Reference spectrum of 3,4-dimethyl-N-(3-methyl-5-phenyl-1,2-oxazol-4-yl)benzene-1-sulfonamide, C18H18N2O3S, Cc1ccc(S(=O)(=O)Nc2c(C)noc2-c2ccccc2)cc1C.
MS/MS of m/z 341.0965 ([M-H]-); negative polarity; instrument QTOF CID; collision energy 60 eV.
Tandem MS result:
  '63.9628' '100' O2S-
  '105.0709' '48' C8H9-
  '119.0565' '3'
  '119.0604' '2'
  '121.0645' '13'
  '169.0328' '17' C8H9O2S-
